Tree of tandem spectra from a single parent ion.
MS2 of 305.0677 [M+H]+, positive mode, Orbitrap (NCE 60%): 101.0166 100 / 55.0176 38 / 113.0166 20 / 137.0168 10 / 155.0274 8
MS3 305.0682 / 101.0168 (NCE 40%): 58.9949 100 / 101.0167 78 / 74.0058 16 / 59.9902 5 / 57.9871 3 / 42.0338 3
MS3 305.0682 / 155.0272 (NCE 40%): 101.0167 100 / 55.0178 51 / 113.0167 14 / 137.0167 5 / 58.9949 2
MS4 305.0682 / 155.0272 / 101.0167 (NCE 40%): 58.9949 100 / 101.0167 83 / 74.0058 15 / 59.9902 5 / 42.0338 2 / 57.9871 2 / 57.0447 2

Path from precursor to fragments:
C11H12F3N4OS+, minus C8H7F3N2O gives C3H5N2S+
C11H12F3N4OS+, minus C5H5F3N2 gives C6H7N2OS+, minus C3H2O gives C3H5N2S+
formula	C11H11F3N4OS
smiles	Cc1cc(C(F)(F)F)nn1CCC(=O)Nc1nccs1
name	3-[5-methyl-3-(trifluoromethyl)-1H-pyrazol-1-yl]-N-(1,3-thiazol-2-yl)propanamide
